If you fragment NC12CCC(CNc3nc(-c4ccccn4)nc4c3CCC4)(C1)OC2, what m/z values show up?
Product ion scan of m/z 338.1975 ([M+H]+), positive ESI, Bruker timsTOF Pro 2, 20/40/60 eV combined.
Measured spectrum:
mz,intensity,formula
338.1980,100,C19H24N5O+
213.1141,59,C12H13N4+
196.0876,21,C12H10N3+
211.0984,13,C12H11N4+
321.1706,11,C19H21N4O+
81.0700,6,C6H9+
91.0545,4,C7H7+
303.1610,4,C19H19N4+
225.1139,4,C13H13N4+
289.1440,3,C18H17N4+
78.0340,3,C5H4N+
290.1514,3,C18H18N4+
79.0545,3,C6H7+
291.1599,3,C18H19N4+
108.0811,3,C7H10N+
109.0764,2,C6H9N2+
Ion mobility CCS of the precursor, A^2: 187.0
